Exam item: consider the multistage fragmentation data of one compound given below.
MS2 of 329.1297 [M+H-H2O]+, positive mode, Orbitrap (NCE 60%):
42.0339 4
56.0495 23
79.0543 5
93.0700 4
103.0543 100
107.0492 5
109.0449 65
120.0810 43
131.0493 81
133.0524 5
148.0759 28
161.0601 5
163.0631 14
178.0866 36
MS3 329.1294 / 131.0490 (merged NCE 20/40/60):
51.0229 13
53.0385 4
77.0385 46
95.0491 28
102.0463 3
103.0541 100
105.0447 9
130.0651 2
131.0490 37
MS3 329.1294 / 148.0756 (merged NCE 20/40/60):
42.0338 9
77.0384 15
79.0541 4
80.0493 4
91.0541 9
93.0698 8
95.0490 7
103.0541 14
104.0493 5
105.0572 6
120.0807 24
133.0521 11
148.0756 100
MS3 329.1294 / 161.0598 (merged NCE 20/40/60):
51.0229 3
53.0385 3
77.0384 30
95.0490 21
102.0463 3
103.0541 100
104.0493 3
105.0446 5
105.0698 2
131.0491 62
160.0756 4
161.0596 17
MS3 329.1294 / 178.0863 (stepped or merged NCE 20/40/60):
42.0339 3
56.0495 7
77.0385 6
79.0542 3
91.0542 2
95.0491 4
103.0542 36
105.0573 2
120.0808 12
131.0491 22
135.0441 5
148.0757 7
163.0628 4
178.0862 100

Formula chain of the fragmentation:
C18H18FN2O3+, minus C9H11FN2O2 gives C9H7O+
C18H18FN2O3+, minus C9H8FNO2 gives C9H10NO+
C18H18FN2O3+, minus C8H9FN2O gives C10H9O2+
C18H18FN2O3+, minus C8H6FNO gives C10H12NO2+
Molecular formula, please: C18H19FN2O4. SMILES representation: CC(O)(CNC(=O)NCc1ccc(F)cc1)c1ccc2c(c1)OCO2.
